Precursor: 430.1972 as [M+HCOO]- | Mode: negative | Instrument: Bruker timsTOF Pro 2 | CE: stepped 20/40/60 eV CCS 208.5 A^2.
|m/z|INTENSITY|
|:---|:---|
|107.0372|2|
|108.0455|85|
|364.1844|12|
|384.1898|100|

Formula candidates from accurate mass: C16H28ClN7O2 (-0.8 ppm), C14H32FN5O2S2 (+2.2 ppm), C15H32ClN3O6 (+2.7 ppm), C19H26F3N3O2 (+3.3 ppm), C16H33ClFN3O2S (+6.2 ppm); 62 CHNOPSFCl formulas within 10 ppm
What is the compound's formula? C19H26F3N3O2
Proposed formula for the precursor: C20H27F3N3O4-
Assign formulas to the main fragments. 384.1898 C19H25F3N3O2-, 364.1844 C19H24F2N3O2-, 108.0455 C6H6NO-
Report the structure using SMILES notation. Cc1cnccc1OC1CCN(C(=O)NC2CCCC(C(F)(F)F)C2)CC1
